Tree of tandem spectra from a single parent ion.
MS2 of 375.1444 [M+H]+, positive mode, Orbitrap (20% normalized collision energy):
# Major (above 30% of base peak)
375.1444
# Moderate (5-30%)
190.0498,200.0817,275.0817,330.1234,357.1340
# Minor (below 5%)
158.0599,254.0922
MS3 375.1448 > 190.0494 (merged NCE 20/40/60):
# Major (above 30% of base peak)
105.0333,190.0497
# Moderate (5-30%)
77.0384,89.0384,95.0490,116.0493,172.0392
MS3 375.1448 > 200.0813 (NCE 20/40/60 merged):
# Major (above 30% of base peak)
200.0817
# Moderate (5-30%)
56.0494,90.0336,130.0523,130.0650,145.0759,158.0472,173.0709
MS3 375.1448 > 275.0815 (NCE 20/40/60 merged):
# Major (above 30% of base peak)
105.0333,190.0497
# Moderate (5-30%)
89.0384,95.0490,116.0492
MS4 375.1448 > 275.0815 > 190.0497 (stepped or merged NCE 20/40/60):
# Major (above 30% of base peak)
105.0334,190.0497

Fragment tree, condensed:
C21H19N4O3+ -(C10H9NO2)-> C11H10N3O+
1. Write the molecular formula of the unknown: C21H18N4O3
2. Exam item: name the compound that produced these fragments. N-(1,5-dimethyl-3-oxo-2-phenyl-2,3-dihydro-1H-pyrazol-4-yl)-5-phenyl-3-isoxazolecarboxamide
3. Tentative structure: Cc1c(NC(=O)c2cc(-c3ccccc3)on2)c(=O)n(-c2ccccc2)n1C
